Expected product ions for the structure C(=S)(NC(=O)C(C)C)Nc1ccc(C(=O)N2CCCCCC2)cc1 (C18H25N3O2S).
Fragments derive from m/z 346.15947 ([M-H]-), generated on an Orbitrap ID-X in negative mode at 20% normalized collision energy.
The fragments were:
57.97519=10,86.06064=100,217.13397=3,242.12921=10,287.17609=14,
346.15909=14
